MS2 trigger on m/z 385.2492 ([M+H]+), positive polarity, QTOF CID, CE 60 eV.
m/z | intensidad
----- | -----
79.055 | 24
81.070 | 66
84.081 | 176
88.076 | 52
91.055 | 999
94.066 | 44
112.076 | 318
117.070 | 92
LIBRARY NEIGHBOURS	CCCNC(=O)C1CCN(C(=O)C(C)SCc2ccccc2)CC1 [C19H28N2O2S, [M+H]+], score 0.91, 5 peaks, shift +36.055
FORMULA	C23H32N2O3
DIAGNOSTIC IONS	91.055 = benzyl/tropylium, 84.081 = tetrahydropyridinium (piperidine type)
NAME	4-[1-(4-phenylcyclohexanecarbonyl)piperidine-4-carbonyl]morpholine
SMILES	O=C(C1CCN(C(=O)C2CCC(c3ccccc3)CC2)CC1)N1CCOCC1
